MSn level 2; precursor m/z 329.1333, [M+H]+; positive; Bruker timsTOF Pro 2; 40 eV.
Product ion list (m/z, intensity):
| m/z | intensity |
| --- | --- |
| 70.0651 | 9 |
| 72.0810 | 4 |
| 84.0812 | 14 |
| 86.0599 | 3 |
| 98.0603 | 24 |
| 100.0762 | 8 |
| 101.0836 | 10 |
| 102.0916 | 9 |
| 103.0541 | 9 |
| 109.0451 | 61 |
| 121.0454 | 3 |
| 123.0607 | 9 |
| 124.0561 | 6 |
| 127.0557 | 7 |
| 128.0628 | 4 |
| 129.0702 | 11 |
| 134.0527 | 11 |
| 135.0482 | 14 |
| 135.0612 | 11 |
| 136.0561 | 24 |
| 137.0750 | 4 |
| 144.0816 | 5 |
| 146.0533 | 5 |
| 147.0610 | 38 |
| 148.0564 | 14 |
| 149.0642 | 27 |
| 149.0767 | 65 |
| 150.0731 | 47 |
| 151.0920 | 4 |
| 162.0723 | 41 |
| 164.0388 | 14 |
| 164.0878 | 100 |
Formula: C15H21FN2O3S
Smiles: C1(C)CN(S(=O)(=O)N2CCc3ccc(F)cc3C2C)CCO1
Name: 7-fluoro-1-methyl-2-[(2-methylmorpholin-4-yl)sulfonyl]-1,2,3,4-tetrahydroisoquinoline
